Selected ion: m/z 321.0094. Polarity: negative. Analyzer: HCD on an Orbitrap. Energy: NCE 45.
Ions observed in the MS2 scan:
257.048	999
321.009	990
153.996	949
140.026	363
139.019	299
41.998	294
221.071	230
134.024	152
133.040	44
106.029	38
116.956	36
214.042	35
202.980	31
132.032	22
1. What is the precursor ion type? [M-H]-
2. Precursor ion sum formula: C14H10ClN2O3S-
3. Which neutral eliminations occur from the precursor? O2S (sulfur dioxide) to 257.048
4. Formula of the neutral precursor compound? C14H11ClN2O3S
5. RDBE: 10
6. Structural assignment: Cc1ccc(N2C(=O)Nc3ccccc3S2(=O)=O)cc1Cl
